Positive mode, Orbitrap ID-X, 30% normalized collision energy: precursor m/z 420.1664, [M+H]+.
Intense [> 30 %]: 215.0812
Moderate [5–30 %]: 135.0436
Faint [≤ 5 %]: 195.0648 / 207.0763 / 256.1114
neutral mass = 419.1594
formula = C22H21N5O4
precursor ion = C22H22N5O4+
fragments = 215.0812 C12H11N2O2+
rdbe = 15
smiles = COc1ccc(-c2nc(CNC(=O)c3ccc(-c4noc(C(C)C)n4)cc3)no2)cc1
name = N-{[5-(4-METHOXYPHENYL)-1,2,4-OXADIAZOL-3-YL]METHYL}-4-[5-(PROPAN-2-YL)-1,2,4-OXADIAZOL-3-YL]BENZAMIDE
